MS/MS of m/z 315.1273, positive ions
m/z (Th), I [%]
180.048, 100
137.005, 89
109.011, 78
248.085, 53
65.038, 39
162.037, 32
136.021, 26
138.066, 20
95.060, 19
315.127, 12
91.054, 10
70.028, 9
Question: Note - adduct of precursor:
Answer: [M+H]+
Question: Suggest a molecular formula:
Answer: C16H18N4OS
Question: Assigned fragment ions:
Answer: 180.048 C9H10NOS+; 137.005 C7H5OS+; 109.011 C6H5S+
Question: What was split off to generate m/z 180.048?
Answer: C7H9N3
Question: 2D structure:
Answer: O=C(CC(c1ccsc1)n1cccc1)NCCn1cccn1
Question: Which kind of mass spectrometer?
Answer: Orbitrap ID-X, MSn scans merged into one pseudo-MS2
Question: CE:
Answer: merged NCE 15/20/40/60
